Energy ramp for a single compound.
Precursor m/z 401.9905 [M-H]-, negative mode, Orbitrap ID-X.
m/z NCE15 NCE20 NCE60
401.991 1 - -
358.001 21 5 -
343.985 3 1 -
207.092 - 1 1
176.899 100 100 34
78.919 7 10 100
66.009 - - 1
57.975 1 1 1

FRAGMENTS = 358.001 C16H13BrN3S-, 78.919 Br-
FORMULA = C17H14BrN3O2S
CLASS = Triazoles
SMILES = O=C(O)CSc1nnc(Br)n1-c1ccc(C2CC2)c2ccccc12
NAME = Lesinurad
